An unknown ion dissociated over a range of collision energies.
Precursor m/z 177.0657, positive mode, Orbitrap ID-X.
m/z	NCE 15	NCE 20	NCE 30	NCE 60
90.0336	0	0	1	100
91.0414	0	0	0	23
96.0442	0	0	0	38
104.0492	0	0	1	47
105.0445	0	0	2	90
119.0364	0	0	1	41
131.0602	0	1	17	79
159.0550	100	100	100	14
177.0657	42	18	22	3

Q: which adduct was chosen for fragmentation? [M+H]+
Peak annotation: 159.0550 C9H7N2O+, 131.0602 C8H7N2+
Suggest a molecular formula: C9H8N2O2
What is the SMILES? Cc1nc(C(=O)O)c2ccccn12
